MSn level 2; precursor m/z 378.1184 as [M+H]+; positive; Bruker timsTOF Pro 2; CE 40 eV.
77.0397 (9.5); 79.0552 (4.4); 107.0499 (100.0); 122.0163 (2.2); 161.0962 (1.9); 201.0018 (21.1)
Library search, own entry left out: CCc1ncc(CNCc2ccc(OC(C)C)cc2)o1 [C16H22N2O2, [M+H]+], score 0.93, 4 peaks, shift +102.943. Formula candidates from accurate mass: C16H19ClF3N3O2 (-1.8 ppm), C11H25ClN3O7P (-2.0 ppm), C19H20FNO4S (+3.8 ppm), C16H20N5O2PS (+9.5 ppm); 118 CHNOPSFCl formulas within 10 ppm. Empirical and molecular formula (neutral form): C19H20FNO4S. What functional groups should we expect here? amide, sulfone, phenol, benzene ring, aryl fluoride. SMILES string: CS(=O)(=O)c1ccc(F)c(C(=O)N(Cc2cccc(O)c2)CC2CC2)c1.
